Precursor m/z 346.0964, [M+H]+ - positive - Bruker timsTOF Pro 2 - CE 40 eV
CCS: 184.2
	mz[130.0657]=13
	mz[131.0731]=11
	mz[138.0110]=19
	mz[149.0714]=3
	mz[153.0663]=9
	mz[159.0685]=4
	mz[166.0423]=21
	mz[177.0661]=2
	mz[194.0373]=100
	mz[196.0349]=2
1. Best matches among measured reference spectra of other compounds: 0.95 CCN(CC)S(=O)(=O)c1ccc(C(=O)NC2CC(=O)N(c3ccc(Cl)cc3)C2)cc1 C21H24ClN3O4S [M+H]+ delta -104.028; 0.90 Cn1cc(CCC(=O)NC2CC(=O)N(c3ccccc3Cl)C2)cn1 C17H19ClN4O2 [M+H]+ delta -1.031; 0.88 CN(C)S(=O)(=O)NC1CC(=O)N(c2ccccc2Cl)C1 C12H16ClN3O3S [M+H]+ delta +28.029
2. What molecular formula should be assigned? C17H16ClN3O3
3. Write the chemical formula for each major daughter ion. 194.0373 C10H9ClNO+; 166.0423 C9H9ClN+; 138.0110 C7H5ClN+; 131.0731 C9H9N+; 130.0657 C9H8N+
4. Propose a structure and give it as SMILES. Cn1ccc(C(=O)NC2CC(=O)N(c3ccccc3Cl)C2)cc1=O
5. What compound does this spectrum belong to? N-[1-(2-chlorophenyl)-5-oxopyrrolidin-3-yl]-1-methyl-2-oxo-1,2-dihydropyridine-4-carboxamide
